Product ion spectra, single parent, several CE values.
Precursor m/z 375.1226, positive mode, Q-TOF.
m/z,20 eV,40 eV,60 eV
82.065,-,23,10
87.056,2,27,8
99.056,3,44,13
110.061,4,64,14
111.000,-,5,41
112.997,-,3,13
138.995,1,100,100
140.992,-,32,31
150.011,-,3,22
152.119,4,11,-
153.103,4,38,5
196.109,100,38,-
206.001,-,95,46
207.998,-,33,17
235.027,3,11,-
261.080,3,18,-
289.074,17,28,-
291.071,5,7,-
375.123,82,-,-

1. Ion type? [M+H]+
2. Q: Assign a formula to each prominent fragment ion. 289.074 C15H14ClN2O2+; 261.080 C14H14ClN2O+; 235.027 C11H8ClN2O2+; 206.001 C10H5ClNO2+; 196.109 C9H14N3O2+; 153.103 C8H13N2O+; 152.119 C8H14N3+; 150.011 C8H5ClN+
3. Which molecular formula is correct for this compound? C18H19ClN4O3
4. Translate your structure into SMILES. O=C(c1cc(-c2cccc(Cl)c2)on1)N1CCCC(N2CCNC2=O)C1
